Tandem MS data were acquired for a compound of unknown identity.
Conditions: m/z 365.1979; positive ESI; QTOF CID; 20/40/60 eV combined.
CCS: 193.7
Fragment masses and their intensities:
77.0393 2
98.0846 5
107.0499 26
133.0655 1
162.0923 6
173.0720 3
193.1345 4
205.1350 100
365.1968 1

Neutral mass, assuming [M+H]+: 365.1979 - 1.0073 = 364.1906 Da.
50 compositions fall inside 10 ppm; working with C21H24N4O2 (+1.9 ppm; RDBE 12).
Here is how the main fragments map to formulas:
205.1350 C12H17N2O+, loss of C9H8N2O
193.1345 C11H17N2O+, loss of C10H8N2O
162.0923 C10H12NO+, loss of C11H13N3O
107.0499 C7H7O+, loss of C14H18N4O
98.0846 C5H10N2+, loss of C16H15N2O2
The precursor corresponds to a C21H24N4O2 species with structure O=c1[nH]c(CCN2CCN(Cc3cccc(O)c3)CC2)nc2ccccc12.
